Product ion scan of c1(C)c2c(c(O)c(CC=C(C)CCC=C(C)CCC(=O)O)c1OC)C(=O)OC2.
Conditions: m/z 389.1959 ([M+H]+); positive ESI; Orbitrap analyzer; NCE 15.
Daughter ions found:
High (> 30 %) at m/z 207.0655 [C11H11O4+],247.0967 [C14H15O4+],371.1853 [C22H27O5+].
Mid (5–30 %) at m/z 177.1276 [C12H17O+],343.1905 [C21H27O4+],353.1747 [C22H25O4+],389.1964 [C22H29O6+].
